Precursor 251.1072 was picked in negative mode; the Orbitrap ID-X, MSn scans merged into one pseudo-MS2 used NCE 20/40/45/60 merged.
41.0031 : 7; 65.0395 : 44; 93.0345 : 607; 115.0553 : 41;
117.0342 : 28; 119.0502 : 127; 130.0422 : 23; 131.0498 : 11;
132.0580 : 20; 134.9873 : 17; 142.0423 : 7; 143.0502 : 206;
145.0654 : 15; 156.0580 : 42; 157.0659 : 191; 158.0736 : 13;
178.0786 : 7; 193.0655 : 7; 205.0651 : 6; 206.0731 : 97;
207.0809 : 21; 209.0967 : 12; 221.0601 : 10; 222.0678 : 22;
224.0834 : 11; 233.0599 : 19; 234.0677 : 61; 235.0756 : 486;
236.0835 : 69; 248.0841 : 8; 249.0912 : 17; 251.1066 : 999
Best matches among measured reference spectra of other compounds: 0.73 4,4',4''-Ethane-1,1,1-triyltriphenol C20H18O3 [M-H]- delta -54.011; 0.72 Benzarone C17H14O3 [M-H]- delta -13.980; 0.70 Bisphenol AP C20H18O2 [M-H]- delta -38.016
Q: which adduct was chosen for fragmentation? [M-H]-
Elemental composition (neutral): C17H16O2
Fragment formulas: 157.0659 C11H9O-, 119.0502 C8H7O-, 93.0345 C6H5O-
Into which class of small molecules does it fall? Lignans, neolignans and related compounds
Elucidated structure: c1cc(O)ccc1C=CC(C=C)c1ccc(O)cc1
Proper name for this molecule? (-)-nyasol
Primary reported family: Asparagaceae
